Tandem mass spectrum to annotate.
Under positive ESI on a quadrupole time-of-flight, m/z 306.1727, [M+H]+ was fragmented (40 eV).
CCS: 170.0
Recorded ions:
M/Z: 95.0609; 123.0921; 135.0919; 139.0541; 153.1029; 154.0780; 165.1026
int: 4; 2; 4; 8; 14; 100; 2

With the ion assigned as [M+H]+, the free molecule has mass 306.1727 - 1.0073 = 305.1654.
Tolerance 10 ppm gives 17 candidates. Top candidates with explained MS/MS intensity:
C15H20FN5O +0.8 ppm, 100%
C12H21F2N5O2 -3.0 ppm, 94%
C15H23N5S -6.5 ppm, 100%
C10H23N7O2S +6.7 ppm, 100%
The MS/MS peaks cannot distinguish C15H20FN5O from C15H23N5S. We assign C15H20FN5O (+0.8 ppm error, RDBE 8).
Key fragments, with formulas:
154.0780 C7H9FN3+, loss of C8H12N2O
153.1029 C8H13N2O+, loss of C7H8FN3
135.0919 C8H11N2+, loss of C7H10FN3O
95.0609 C5H7N2+, loss of C10H14FN3O
Fragment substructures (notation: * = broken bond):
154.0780 *CNc1ncnc(CC)c1F
153.1029 *C1CCOC1c1cnn(C)c1
95.0609 *C(*)c1cnn(C)c1
Our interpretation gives rac-6-ethyl-5-fluoro-N-{[(2R,3S)-2-(1-methyl-1H-pyrazol-4-yl)oxolan-3-yl]methyl}pyrimidin-4-amine (C15H20FN5O): CCc1ncnc(NCC2CCOC2c2cnn(C)c2)c1F
